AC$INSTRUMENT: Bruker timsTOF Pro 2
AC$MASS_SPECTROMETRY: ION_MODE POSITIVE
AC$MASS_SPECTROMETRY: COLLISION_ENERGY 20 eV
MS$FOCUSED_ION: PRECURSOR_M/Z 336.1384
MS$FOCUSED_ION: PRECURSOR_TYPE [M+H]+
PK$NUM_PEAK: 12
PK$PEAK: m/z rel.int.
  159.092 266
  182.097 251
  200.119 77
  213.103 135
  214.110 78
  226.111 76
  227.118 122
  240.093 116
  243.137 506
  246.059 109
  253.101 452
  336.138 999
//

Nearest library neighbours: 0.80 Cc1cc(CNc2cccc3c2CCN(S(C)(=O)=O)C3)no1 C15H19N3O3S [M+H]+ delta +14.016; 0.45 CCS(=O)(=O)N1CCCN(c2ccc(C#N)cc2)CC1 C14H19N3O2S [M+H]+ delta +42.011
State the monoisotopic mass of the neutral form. 335.1304
Formula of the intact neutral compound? C16H21N3O3S
Which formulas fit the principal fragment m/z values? 253.101 C12H17N2O2S+; 213.103 C13H13N2O+; 159.092 C10H11N2+
What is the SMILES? CCS(=O)(=O)N1CCc2c(cccc2NCc2cc(C)on2)C1
